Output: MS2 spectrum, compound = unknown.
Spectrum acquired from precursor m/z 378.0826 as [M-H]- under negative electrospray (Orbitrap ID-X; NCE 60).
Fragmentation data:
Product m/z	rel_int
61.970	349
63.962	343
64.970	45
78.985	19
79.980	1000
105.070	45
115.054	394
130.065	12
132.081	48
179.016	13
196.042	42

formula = C18H21NO4S2
rdbe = 9
smiles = Cc1ccc(CCS(=O)(=O)NC2CS(=O)(=O)Cc3ccccc32)cc1
